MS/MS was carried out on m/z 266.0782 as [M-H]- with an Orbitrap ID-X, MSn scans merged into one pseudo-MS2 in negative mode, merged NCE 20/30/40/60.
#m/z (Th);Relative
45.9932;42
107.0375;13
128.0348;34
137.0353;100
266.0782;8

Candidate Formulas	C11H13N3O5 (-0.2 ppm), C11H19ClFNOS (-1.9 ppm), C6H13F4N3O4 (+4.7 ppm), C12H14FN3OS (+4.9 ppm); 11 CHNOPSFCl formulas within 5 ppm
Formula	C11H13N3O5
Class	Carboxylic acids and derivatives / Amino acids, peptides, and analogues
Smiles	OC(=O)C(N)CCC(=O)Nc1ccc([N+](=O)[O-])cc1
